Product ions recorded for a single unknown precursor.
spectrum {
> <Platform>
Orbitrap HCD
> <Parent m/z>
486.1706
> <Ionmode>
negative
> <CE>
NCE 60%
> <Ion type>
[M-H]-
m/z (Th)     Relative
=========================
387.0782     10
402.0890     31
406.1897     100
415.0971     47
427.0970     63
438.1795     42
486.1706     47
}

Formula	C25H25N7O2S
Smiles	CN1CCN(c2ccc3nc(-c4ccc5nc(-c6ccc(S(N)(=O)=O)cc6)[nH]c5c4)[nH]c3c2)CC1
